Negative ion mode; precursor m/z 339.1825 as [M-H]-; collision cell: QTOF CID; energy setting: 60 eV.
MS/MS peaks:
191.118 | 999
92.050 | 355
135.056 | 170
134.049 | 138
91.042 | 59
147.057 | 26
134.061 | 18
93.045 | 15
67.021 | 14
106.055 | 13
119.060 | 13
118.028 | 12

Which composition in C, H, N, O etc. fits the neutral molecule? C19H24N4O2. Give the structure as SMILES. CC(C)(C)NC(=O)c1cccc(NC(=O)C2CCn3cncc3C2)c1.
